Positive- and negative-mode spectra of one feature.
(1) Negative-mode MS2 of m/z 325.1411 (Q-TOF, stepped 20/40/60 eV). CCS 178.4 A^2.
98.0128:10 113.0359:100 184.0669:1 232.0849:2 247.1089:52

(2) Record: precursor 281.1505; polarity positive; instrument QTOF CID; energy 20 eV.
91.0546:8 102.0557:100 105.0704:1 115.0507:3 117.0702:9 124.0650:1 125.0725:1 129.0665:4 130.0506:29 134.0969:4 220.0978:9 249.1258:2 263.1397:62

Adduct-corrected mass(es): 280.1429 from 325.1411 as [M+HCOO]-; 280.1432 from 281.1505 as [M+H]+.
Formula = C14H20N2O4
Fragments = from the [M+HCOO]- precursor, 247.1089 C13H15N2O3-; 113.0359 C4H5N2O2-
Smiles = COC(=O)N(C)CC(=O)NC(CO)Cc1ccccc1
